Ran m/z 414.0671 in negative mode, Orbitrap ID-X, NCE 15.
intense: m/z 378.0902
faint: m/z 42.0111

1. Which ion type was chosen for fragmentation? [M+Cl]-
2. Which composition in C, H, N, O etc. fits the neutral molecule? C22H18ClNO3
3. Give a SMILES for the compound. CCOC(=O)C1=C(C)NC2=C(C(=O)c3ccccc32)C1c1cccc(Cl)c1
